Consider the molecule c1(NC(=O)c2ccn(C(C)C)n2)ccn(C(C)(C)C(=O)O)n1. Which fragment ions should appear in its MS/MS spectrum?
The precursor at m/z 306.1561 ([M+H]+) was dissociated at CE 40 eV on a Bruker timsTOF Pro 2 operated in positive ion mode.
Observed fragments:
-----
95.0245  100 <C4H3N2O+>
137.0715  57 <C7H9N2O+>
160.0625  19 <C7H6N5+>
202.1098  12 <C10H12N5+>
246.0998  10 <C11H12N5O2+>
124.0868  7 <C6H10N3+>
288.1466  6 <C14H18N5O2+>
242.1406  3 <C13H16N5+>
200.0934  2 <C10H10N5+>
-----
